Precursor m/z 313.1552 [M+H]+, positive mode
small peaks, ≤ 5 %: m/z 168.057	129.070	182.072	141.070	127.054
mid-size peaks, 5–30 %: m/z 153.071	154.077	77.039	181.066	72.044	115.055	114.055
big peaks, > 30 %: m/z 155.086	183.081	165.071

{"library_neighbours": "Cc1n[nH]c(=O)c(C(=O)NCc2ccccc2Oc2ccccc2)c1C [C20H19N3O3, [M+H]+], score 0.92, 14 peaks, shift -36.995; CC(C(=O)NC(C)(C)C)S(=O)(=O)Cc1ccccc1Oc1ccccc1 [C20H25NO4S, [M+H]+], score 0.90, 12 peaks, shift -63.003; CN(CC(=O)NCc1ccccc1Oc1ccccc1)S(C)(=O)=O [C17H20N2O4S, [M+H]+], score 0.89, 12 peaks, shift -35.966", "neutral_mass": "312.1474", "candidate_formulas": "C11H20N8OS (-0.5 ppm), C18H20N2O3 (+1.7 ppm), C16H17FN6 (-6.2 ppm), C11H17FN8O2 (+6.6 ppm), C14H26ClFO4 (-7.8 ppm); 37 CHNOPSFCl formulas within 10 ppm", "formula": "C18H20N2O3", "smiles": "CC(=O)NCCC(=O)NCc1ccccc1Oc1ccccc1", "instrument": "Bruker timsTOF Pro 2", "collision_energy": "40 eV", "ccs": "175.0"}
